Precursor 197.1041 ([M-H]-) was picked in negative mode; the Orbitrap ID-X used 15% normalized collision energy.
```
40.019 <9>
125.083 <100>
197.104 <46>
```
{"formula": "C8H14N4O2", "smiles": "CC(C(=O)O)n1nnnc1C(C)(C)C"}
